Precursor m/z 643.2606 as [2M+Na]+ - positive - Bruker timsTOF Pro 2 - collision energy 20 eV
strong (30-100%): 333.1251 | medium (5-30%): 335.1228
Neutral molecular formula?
C15H22N2O3S
